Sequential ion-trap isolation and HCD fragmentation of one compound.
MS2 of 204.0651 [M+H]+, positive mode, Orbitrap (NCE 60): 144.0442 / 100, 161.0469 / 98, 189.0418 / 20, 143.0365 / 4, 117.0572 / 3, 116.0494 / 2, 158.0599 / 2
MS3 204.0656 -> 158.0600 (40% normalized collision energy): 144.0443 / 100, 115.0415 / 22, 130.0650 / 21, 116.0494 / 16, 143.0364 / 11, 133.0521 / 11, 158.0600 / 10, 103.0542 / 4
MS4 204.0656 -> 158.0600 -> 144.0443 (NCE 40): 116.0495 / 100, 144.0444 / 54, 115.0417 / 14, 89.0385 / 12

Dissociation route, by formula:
C11H10NO3+ -(CH2O2)-> C10H8NO+ -(CH2)-> C9H6NO+
Q: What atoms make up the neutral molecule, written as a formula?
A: C11H9NO3
Q: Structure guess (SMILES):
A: COc1ccc(C(=O)O)c2cnccc12
Q: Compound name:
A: 5-methoxyisoquinoline-8-carboxylic acid
